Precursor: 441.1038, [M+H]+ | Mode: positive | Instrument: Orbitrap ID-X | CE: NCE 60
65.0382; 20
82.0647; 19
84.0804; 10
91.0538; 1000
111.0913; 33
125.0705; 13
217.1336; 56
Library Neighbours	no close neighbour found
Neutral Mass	440.0960
Formula	C20H21BrN6O
Precursor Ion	C20H22BrN6O+
Fragments	217.1336 C13H17N2O+, 111.0913 C6H11N2+, 91.0538 C7H7+
Smiles	O=C(NC1CCN(Cc2ccccc2)CC1)c1nnn(-c2ccc(Br)cc2)n1
